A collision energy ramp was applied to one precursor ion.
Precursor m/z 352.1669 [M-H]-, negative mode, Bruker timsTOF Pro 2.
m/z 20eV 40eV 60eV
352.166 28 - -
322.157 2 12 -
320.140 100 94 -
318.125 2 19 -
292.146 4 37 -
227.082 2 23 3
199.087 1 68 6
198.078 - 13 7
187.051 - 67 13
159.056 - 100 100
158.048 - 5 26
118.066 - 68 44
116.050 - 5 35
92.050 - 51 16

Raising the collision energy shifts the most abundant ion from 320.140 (C19H18N3O2-) to 159.056 (C9H7N2O-).
- Fragment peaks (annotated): 322.157 C19H20N3O2-, 320.140 C19H18N3O2-, 318.125 C19H16N3O2-, 292.146 C18H18N3O-, 227.082 C13H11N2O2-, 199.087 C12H11N2O-, 198.078 C12H10N2O-, 187.051 C10H7N2O2-
- Best-fit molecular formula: C20H23N3O3
- Identify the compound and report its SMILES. N1(C(=O)c2cccc(NC(=O)OC)c2)CCC(Cc2cccnc2)CC1
- Compound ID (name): methyl N-(3-{4-[(pyridin-3-yl)methyl]piperidine-1-carbonyl}phenyl)carbamate
